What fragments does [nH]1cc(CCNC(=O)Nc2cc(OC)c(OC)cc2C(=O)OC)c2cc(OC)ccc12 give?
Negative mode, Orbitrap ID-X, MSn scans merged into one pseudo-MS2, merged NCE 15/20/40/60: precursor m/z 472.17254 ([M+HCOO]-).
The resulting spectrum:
mz 426.16460 abund 28 C22H24N3O6-, mz 394.13871 abund 100 C21H20N3O5-, mz 379.11576 abund 28, mz 336.09686 abund 17, mz 221.05567 abund 61 C10H9N2O4-, mz 215.08048 abund 12, mz 210.07536 abund 11 C10H12NO4-, mz 206.03194 abund 38, mz 195.05220 abund 37, mz 191.00828 abund 15, mz 189.10187 abund 26 C11H13N2O-, mz 180.02908 abund 33, mz 174.07850 abund 25, mz 163.01382 abund 23, mz 44.99755 abund 34 CHO2-
